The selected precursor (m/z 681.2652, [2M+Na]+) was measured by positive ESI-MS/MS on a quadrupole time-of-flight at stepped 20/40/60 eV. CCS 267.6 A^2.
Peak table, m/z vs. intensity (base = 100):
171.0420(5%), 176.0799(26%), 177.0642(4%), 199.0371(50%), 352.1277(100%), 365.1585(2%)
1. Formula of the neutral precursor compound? C17H19N3O4
2. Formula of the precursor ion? C34H38N6NaO8+
3. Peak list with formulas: 352.1277 C17H19N3NaO4+, 199.0371 C10H8NaO3+, 176.0799 C7H11N3NaO+
4. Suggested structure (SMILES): CCCc1cc(C(=O)NC(C(=O)O)c2ccc3c(c2)CCO3)[nH]n1
